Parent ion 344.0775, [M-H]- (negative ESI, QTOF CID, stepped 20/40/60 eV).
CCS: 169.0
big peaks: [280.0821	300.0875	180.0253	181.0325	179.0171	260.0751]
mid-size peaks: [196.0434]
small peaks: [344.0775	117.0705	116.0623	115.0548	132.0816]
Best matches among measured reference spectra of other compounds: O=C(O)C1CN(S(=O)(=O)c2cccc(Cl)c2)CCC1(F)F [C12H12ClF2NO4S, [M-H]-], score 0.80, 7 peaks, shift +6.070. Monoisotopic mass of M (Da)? 345.0846. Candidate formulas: C15H17F2NO4S (+0.4 ppm), C11H16N5O6P (+2.8 ppm), C14H20Cl2F3NO (-7.6 ppm); 84 CHNOPSFCl formulas within 10 ppm. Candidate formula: C15H17F2NO4S. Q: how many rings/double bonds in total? 7. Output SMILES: O=C(O)C1CN(S(=O)(=O)c2ccc3c(c2)CCC3)CCC1(F)F.
